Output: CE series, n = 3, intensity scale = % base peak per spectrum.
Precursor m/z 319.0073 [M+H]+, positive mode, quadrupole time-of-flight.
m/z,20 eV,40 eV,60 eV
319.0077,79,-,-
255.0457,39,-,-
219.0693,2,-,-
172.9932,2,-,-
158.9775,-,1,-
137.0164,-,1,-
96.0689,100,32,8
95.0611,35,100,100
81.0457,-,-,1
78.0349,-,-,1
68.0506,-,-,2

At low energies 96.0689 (C5H8N2+) dominates the spectrum; 95.0611 (C5H7N2+) does so at high energies.
- Fragmentation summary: 96.0689 C5H8N2+, 95.0611 C5H7N2+
- Formula: C12H12Cl2N2O2S
- Suggested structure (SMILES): Cn1nccc1CS(=O)(=O)Cc1c(Cl)cccc1Cl
